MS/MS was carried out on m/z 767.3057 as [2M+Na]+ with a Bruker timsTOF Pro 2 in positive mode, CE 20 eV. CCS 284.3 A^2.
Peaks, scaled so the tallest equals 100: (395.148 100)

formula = C22H20N4O2
fragments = 395.148 C22H20N4NaO2+
